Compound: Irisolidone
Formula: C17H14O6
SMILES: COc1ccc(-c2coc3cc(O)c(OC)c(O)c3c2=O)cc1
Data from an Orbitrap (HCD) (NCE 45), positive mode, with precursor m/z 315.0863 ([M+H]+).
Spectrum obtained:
#m/z	Abundance	label
300.0627	1.000	C16H12O6+
299.0551	0.105	C16H11O6+
285.0393	0.088	C15H9O6+
315.0862	0.076	C17H15O6+
186.0157	0.030
168.0050	0.023
272.0677	0.022	C15H12O5+
